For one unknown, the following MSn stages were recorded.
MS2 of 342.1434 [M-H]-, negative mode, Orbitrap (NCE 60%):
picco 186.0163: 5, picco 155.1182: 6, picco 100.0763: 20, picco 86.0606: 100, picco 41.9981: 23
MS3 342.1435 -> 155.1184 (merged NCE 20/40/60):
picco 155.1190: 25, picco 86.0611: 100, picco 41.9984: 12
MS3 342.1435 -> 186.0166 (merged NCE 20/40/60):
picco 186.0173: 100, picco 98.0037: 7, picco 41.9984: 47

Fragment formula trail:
C16H19F3N3O2- -(C8H4F3NO)-> C8H15N2O-
- From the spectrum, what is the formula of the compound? C16H20F3N3O2
- SMILES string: CC(C)C(=O)N1CCN(C(=O)Nc2ccccc2C(F)(F)F)CC1
